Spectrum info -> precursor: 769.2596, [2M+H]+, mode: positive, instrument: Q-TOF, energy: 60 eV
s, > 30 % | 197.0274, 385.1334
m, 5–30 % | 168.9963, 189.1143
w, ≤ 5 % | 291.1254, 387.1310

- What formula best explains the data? C19H20N4O3S
- Structural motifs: amide, sulfone, benzene ring
- Best-matching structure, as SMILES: CCS(=O)(=O)c1ccccc1C(=O)Nc1cccc(-c2nnc(C)n2C)c1
